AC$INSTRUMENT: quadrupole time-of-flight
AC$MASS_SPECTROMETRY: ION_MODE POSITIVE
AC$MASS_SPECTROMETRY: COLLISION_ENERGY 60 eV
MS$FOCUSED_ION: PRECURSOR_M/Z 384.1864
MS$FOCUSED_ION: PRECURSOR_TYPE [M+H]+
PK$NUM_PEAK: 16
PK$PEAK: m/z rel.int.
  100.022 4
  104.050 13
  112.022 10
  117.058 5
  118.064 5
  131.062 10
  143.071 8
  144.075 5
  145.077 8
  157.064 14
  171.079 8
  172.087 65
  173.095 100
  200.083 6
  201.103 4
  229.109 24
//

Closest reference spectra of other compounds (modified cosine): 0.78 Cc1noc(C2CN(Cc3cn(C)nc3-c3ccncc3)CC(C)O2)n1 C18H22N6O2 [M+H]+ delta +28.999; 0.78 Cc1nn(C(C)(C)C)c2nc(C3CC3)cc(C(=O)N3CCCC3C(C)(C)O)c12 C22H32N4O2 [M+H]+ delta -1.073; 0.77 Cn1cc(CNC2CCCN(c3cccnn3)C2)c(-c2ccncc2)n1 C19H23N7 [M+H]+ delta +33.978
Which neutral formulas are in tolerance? C20H25N5OS (+3.0 ppm), C15H25F4N5S (+6.4 ppm), C24H27ClFN (-6.5 ppm), C19H24F3N3O2 (-7.7 ppm); 66 CHNOPSFCl formulas within 10 ppm
So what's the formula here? C20H25N5OS
Major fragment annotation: 229.109 C12H13N4O+, 201.103 C12H13N2O+, 200.083 C11H10N3O+, 172.087 C10H10N3+, 112.022 C5H6NS+
What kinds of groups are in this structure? amide; pyridine; pyrazole; thiazole
Write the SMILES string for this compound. Cc1csc(CNC(=O)c2cc(C3CC3)nc3c2c(C)nn3C(C)(C)C)n1
